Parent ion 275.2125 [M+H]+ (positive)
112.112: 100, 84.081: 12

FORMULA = C17H26N2O
PRECURSOR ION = C17H27N2O+
FRAGMENTS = 112.112 C7H14N+, 84.081 C5H10N+
GROUPS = amide; tertiary amine; benzene ring; piperidine
SMILES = CCc1ccccc1CNC(=O)C1CCCCN1CC
NAME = 1-ethyl-N-[(2-ethylphenyl)methyl]piperidine-2-carboxamide
INSTRUMENT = Bruker timsTOF Pro 2
COLLISION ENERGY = 40 eV
CCS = 170.9
